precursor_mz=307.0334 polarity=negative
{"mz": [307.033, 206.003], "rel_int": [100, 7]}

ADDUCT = [M-H]-
FORMULA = C12H12N4O2S2
SMILES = CCCc1nnc(NC2=NS(=O)(=O)c3ccccc32)s1
INSTRUMENT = Orbitrap ID-X
COLLISION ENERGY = 20% (normalized)
